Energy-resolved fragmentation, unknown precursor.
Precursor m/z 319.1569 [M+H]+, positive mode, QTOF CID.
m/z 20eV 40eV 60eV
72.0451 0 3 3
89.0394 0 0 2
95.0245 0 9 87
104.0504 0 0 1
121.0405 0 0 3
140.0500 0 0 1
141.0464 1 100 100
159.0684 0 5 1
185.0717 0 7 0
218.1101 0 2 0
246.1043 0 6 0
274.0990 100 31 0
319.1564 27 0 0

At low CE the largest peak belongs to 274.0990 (C14H13FN3O2+); by high CE, 141.0464 (C6H6FN2O+) is largest.
fragments: 274.0990 C14H13FN3O2+; 141.0464 C6H6FN2O+; 95.0245 C4H3N2O+
formula: C16H19FN4O2
smiles: Cc1ccc(C(=O)N(C)C)cc1NC(=O)c1cnn(CCF)c1
